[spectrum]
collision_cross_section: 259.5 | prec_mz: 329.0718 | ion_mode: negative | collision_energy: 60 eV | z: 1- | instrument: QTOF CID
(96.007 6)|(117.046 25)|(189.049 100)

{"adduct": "[M-H]-", "candidate_formulas": "C15H14N4O3S (+1.3 ppm), C11H18F3N2O2PS (+3.7 ppm), C13H19N2O4PS (-3.8 ppm), C13H19ClF3O2P (+8.3 ppm), C18H16FO3P (-9.2 ppm); 85 CHNOPSFCl formulas within 10 ppm", "formula": "C15H14N4O3S", "smiles": "Cc1csc(-c2cccc(NC(=O)CC3NC(=O)NC3=O)c2)n1"}
